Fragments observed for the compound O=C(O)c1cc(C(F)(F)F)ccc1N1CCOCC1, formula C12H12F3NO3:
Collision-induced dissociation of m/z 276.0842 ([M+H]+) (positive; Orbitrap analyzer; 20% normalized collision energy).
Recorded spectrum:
276.0845|100  258.0737|61  212.0684|23  228.0634|4  73.0283|3
